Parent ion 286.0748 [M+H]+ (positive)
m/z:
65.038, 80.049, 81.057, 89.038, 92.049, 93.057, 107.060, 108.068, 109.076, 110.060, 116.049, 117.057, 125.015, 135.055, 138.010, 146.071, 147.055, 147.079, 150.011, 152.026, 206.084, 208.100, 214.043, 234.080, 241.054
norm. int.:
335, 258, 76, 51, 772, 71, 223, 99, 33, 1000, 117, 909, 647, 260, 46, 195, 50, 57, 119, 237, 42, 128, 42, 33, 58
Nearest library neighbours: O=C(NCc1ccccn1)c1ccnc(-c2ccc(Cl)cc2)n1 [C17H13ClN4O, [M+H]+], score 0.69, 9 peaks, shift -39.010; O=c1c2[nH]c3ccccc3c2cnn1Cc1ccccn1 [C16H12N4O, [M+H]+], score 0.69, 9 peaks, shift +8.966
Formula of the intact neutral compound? C15H12ClN3O
Which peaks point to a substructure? 125.015 = chlorobenzyl
Candidate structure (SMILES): c1(N)cccc(Nc2ncc(-c3ccc(Cl)cc3)o2)c1
Compound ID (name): SIRT7 inhibitor 97491
Instrument: Orbitrap ID-X
CE: NCE 60
